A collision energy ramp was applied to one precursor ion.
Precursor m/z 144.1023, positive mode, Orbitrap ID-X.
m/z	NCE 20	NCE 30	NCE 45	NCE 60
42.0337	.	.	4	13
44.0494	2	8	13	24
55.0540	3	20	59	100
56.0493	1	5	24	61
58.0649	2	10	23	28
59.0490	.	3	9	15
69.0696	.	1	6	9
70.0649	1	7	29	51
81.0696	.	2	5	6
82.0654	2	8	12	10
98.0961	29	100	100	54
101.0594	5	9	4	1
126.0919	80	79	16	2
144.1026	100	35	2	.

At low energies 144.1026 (C7H14NO2+) dominates the spectrum; 55.0540 (C4H7+) does so at high energies.
PRECURSOR_TYPE: [M+H]+
Note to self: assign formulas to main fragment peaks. 126.0919 C7H12NO+, 98.0961 C6H12N+, 82.0654 C5H8N+, 70.0649 C4H8N+, 59.0490 C3H7O+, 58.0649 C3H8N+, 56.0493 C3H6N+, 55.0540 C4H7+
Best-fit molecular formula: C7H13NO2
2D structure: N1CCCC(C(=O)O)C1C
Compound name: 2-Methylpiperidine-3-carboxylic acid
